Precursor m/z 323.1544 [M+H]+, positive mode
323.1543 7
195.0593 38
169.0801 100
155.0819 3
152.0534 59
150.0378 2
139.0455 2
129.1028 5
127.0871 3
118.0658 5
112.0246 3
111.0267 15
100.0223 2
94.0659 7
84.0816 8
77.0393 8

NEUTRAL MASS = 322.1463
FORMULA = C15H22N4O2S
FRAGMENTS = 195.0593 C9H11N2OS+; 169.0801 C8H13N2S+; 152.0534 C8H10NS+
DIAGNOSTIC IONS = 84.0816 = tetrahydropyridinium (piperidine type)
SMILES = Cc1nc(C2CCCN2C(=O)NC2C(=O)NCCC2C)cs1
INSTRUMENT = Bruker timsTOF Pro 2
COLLISION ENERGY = stepped 20/40/60 eV
CCS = 173.0
